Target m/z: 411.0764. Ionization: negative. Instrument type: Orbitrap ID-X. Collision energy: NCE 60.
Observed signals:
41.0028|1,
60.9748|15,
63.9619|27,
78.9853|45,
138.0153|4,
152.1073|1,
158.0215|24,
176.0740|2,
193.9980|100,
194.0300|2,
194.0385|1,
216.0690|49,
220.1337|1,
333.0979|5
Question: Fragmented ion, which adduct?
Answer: [M-H]-
Question: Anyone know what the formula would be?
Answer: C16H20ClF3N2O3S
Question: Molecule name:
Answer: N-[2-chloro-5-(trifluoromethyl)phenyl]-2-[cyclohexyl(methylsulfonyl)amino]acetamide
Question: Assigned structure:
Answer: CS(=O)(=O)N(CC(=O)Nc1cc(C(F)(F)F)ccc1Cl)C1CCCCC1
